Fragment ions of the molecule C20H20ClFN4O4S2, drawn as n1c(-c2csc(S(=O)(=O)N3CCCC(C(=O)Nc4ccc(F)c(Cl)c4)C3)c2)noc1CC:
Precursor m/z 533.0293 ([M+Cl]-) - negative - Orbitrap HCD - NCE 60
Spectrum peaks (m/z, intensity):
97.0406 = 19 [C4H5N2O-]
123.0023 = 23 [C5H3N2S-]
144.0024 = 49 [C6H4ClFN-]
179.0287 = 100 [C8H7N2OS-]
270.0375 = 16 [C10H12N3O2S2-]
284.0189 = 17
